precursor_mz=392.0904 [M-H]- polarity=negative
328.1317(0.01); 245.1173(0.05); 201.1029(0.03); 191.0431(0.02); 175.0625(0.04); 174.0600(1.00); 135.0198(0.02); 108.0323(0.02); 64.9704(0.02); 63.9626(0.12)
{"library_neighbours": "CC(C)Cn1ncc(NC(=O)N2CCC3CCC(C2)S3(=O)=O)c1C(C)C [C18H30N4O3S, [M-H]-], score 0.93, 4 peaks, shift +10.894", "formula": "C15H18F3N3O4S", "smiles": "O=C(Nc1ccc(OCC(F)(F)F)nc1)N1CCC2CCC(C1)S2(=O)=O", "name": "9,9-dioxo-N-[6-(2,2,2-trifluoroethoxy)pyridin-3-yl]-9lambda6-thia-3-azabicyclo[4.2.1]nonane-3-carboxamide", "instrument": "Bruker timsTOF Pro 2", "collision_energy": "40 eV", "ccs": "188.7"}
